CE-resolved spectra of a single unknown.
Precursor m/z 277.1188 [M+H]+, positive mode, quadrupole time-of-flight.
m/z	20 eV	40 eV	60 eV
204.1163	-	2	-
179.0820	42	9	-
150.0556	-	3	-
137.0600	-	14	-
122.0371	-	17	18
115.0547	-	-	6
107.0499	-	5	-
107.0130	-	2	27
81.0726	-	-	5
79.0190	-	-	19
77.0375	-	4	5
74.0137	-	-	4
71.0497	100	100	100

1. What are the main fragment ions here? 179.0820 C9H11N2O2+; 137.0600 C8H9O2+; 122.0371 C7H6O2+; 71.0497 C4H7O+
2. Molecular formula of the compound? C14H16N2O4
3. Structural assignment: COc1cc(OC)cc(-c2noc(C3CCCO3)n2)c1
